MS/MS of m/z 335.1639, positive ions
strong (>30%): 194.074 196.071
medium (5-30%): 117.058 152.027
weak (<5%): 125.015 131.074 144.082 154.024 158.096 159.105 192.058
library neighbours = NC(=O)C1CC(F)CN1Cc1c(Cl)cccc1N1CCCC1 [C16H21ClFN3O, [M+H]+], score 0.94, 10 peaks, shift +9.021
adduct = [M+H]+
formula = C17H23ClN4O
precursor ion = C17H24ClN4O+
fragments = 194.074 C11H13ClN+, 192.058 C11H11ClN+, 152.027 C8H7ClN+, 117.058 C8H7N+
smiles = N12CCN(Cc3c(Cl)cccc3N3CCCC3)CC1CNC2=O
instrument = Bruker timsTOF Pro 2
collision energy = 40 eV
ccs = 170.0
